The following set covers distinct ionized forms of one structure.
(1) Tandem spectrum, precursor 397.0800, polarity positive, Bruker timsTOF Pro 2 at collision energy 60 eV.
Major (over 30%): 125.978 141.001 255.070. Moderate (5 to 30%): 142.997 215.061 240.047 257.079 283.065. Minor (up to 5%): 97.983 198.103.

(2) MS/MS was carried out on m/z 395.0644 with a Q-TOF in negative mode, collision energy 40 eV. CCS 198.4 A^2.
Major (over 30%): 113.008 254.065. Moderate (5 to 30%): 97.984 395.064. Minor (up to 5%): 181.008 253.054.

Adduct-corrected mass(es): 396.0727 from 397.0800 as [M+H]+; 396.0717 from 395.0644 as [M-H]-.
FORMULA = C19H16N4O2S2
FRAGMENTS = from the [M+H]+ precursor, 283.065 C14H11N4OS+; 255.070 C13H11N4S+; 141.001 C6H5O2S+
NAME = 3-methoxy-N-[5-(1-methyl-1H-imidazol-2-yl)-4-phenyl-1,3-thiazol-2-yl]thiophene-2-carboxamide
SMILES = COc1ccsc1C(=O)Nc1nc(-c2ccccc2)c(-c2nccn2C)s1
